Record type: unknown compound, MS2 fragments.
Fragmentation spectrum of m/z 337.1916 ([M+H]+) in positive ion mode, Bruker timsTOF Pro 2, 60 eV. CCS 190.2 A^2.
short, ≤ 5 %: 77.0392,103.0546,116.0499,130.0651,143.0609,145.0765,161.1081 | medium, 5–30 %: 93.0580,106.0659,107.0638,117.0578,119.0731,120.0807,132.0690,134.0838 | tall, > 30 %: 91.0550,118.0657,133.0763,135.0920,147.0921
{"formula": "C21H24N2O2", "smiles": "O=C(Cc1ccccc1)N1CCc2ccc(NC3CCOCC3)cc21"}
